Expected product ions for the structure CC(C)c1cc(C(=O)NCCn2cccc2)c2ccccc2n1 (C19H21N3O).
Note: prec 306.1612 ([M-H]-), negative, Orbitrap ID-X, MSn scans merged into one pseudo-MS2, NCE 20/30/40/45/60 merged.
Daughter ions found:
1) 41.9980  2% CNO-
2) 66.0343  43% C4H4N-
3) 170.0971  100% C12H12N-
4) 239.1186  8% C15H15N2O-
5) 306.1601  100% C19H20N3O-
